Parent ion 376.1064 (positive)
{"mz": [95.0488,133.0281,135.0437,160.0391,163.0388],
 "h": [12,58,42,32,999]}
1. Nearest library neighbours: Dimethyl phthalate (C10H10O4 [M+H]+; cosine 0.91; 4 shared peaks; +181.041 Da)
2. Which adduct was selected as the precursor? [M+H]+
3. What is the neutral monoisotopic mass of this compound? 375.0986
4. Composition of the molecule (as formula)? C18H18ClN3O4
5. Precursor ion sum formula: C18H19ClN3O4+
6. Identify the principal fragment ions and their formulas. 163.0388 C9H7O3+; 135.0437 C8H7O2+; 133.0281 C8H5O2+
7. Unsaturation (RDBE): 11
8. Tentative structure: COC(=O)c1ccccc1C(=O)N1CCCC(Oc2ncc(Cl)cn2)C1
9. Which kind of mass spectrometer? Orbitrap ID-X
10. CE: NCE 60
